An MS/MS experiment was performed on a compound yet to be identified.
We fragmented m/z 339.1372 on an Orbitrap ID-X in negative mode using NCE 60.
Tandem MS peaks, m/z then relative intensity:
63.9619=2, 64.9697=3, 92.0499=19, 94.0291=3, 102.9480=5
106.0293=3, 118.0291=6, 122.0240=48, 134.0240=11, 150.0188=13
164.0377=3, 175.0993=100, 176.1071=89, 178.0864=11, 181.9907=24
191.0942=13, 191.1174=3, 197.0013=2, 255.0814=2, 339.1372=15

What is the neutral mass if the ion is [M-H]-? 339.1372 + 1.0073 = 340.1445 Da.
Within 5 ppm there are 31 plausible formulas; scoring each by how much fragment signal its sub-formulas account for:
C16H21FN2O5 +3.0 ppm, 88%
C16H24N2O4S -3.5 ppm, 98%
C14H23F3N2O2S +3.7 ppm, 85%
C14H18F2N6O2 -4.3 ppm, 86%
C12H20N8O2S +4.4 ppm, 86%
Alternative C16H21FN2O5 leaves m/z 181.9907 unexplained; C16H24N2O4S annotates it as C7H4NO3S-.
Given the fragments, C16H24N2O4S is the most plausible formula (-3.5 ppm; RDBE 6).
Here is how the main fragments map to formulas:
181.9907 C7H4NO3S-, loss of C9H19NO
176.1071 C11H14NO-, loss of C5H9NO3S
175.0993 C11H13NO-, loss of C5H10NO3S
118.0291 C7H4NO-, loss of C9H19NO3S
92.0499 C6H6N-, loss of C10H17NO4S
Fragment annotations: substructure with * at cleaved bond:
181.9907 *C(=O)Nc1ccc(S(*)(=O)=O)cc1
176.1071 *c1ccc(NC(=O)C(C)(C)C)cc1
175.0993 *c1ccc(NC(=O)C(C)(C)C)cc1
118.0291 *C(=O)Nc1ccc(*)cc1
So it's CC(C)(C)C(=O)Nc1ccc(S(=O)(=O)NCC2CCCO2)cc1, which fits C16H24N2O4S.
